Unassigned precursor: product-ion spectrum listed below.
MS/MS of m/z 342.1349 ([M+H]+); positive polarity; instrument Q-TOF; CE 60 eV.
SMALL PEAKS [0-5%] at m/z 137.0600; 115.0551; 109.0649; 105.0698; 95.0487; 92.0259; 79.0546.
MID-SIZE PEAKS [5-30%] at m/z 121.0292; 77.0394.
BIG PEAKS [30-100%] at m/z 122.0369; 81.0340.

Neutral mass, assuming [M+H]+: 342.1349 - 1.0073 = 341.1276 Da.
Taking C19H19NO5 from the 55 candidates at 10 ppm (+3.8 ppm error, RDBE 11).
Here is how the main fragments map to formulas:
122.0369 C7H6O2+, loss of C12H14NO3
121.0292 C7H5O2+, loss of C12H15NO3
81.0340 C5H5O+, loss of C14H15NO4
77.0394 C6H5+, loss of C13H15NO5; phenyl
Suggested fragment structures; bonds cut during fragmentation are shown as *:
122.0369 *Oc1ccccc1OC
121.0292 *Oc1ccccc1OC
77.0394 *c1ccccc1*
Everything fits COc1ccccc1OCC(=O)N(Cc1ccco1)Cc1ccco1, a C19H19NO5 molecule.
